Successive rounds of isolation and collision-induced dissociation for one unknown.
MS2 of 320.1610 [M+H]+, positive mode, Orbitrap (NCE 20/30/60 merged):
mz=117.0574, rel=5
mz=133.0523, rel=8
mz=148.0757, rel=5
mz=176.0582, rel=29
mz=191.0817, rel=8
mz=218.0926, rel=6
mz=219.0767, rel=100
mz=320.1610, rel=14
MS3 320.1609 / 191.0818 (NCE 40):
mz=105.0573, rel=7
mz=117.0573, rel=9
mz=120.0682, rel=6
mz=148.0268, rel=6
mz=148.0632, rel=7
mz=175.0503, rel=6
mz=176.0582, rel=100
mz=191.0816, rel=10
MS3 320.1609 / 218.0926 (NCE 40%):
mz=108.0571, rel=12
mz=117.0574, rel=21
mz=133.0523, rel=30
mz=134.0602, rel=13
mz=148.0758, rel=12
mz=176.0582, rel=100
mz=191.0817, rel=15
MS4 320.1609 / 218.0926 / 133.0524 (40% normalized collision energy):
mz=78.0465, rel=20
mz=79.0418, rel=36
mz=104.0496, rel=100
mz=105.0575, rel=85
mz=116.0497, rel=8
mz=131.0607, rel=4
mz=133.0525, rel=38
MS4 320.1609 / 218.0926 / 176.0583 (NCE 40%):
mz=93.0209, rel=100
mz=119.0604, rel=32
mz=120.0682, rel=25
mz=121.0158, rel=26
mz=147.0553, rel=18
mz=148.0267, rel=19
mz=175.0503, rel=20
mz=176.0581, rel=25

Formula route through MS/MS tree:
C16H22N3O4+, minus C6H11NO2 gives C10H11N2O2+
C16H22N3O4+, minus C5H10O2 gives C11H12N3O2+, minus C3H5N2O gives C8H7NO+
C16H22N3O4+, minus C5H10O2 gives C11H12N3O2+, minus C2H4N gives C9H8N2O2+
Q: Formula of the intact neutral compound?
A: C16H21N3O4
Q: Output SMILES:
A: C(=O)(NC1(C)CCOC1)c1ccc(OC)c(N2CCNC2=O)c1
